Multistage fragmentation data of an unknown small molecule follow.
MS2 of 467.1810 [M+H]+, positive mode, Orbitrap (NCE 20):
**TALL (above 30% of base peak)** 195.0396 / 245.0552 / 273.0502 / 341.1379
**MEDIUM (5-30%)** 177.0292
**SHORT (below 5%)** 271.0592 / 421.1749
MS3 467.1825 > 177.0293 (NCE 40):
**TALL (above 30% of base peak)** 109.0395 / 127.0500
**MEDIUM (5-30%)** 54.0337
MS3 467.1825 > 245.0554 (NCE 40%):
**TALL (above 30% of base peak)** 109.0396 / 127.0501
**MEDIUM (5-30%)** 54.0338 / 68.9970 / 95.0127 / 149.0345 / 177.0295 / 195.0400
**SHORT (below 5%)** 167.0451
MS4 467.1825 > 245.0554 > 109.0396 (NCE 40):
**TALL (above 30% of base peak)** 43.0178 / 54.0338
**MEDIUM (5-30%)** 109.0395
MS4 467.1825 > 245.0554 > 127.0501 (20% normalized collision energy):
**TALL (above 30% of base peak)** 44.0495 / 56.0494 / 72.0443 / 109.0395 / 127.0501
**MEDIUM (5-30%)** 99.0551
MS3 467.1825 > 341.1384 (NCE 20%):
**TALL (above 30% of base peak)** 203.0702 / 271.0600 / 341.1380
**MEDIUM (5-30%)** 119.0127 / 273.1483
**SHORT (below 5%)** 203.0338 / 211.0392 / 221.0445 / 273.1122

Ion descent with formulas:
C25H27N2O7+ -(C17H22O4)-> C8H5N2O3+
C25H27N2O7+ -(C13H18O3)-> C12H9N2O4+ -(C7H4O3)-> C5H5N2O+
C25H27N2O7+ -(C13H18O3)-> C12H9N2O4+ -(C7H2O2)-> C5H7N2O2+
C25H27N2O7+ -(C5H6N2O2)-> C20H21O5+
1. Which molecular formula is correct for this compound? C25H26N2O7
2. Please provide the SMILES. COc1cc(C2C(C(=O)c3ccco3)=C(O)C(=O)N2c2cc(C)on2)ccc1OCCC(C)C
